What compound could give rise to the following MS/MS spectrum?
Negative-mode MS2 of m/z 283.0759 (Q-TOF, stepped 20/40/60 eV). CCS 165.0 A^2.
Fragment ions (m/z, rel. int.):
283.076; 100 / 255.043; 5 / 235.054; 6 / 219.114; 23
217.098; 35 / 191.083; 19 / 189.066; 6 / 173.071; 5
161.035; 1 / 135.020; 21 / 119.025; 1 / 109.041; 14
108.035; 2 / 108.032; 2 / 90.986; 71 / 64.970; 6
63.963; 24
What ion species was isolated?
[M-H]-
What's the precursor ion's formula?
C12H15N2O4S-
Can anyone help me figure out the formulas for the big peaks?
219.114 C12H15N2O2-, 217.098 C12H13N2O2-, 191.083 C10H11N2O2-, 189.066 C10H9N2O2-, 135.020 C6H3N2O2-, 109.041 C5H5N2O-, 90.986 C2H3O2S-, 63.963 O2S-
Which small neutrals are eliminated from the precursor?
O2S (sulfur dioxide) to 219.114
From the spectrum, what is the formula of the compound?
C12H16N2O4S
How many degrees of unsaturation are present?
6
Which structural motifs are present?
amide, pyridine
Molecular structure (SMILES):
O(CC)c1ncccc1NC(=O)C1CCS(=O)(=O)C1
